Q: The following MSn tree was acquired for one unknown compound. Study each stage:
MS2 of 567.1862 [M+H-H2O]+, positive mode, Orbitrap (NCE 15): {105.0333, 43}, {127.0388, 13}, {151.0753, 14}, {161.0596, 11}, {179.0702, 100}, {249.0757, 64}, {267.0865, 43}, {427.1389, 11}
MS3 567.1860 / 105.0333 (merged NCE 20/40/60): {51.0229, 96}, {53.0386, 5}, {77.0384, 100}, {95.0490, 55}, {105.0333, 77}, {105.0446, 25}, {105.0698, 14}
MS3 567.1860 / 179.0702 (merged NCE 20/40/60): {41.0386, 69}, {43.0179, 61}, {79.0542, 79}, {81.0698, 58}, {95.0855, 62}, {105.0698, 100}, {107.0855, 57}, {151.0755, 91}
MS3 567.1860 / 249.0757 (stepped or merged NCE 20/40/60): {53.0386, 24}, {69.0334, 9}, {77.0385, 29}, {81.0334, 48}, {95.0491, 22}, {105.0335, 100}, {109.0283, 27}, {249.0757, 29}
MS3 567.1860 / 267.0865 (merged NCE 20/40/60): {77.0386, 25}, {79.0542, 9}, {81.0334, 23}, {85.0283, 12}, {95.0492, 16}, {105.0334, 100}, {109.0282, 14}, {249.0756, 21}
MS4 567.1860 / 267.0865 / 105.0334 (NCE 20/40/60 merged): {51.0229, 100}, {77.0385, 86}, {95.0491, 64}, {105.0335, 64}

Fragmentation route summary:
C30H31O11+, minus C23H26O10 gives C7H5O+
C30H31O11+, minus C20H20O8 gives C10H11O3+
C30H31O11+, minus C17H18O6 gives C13H13O5+
C30H31O11+, minus C17H16O5 gives C13H15O6+, minus C6H10O5 gives C7H5O+
1. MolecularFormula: C30H32O12
2. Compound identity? Benzoylpaeoniflorin
3. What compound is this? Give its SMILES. CC12CC3(O)OC(O1)C1(COC(=O)c4ccccc4)C3CC21OC1OC(COC(=O)c2ccccc2)C(O)C(O)C1O
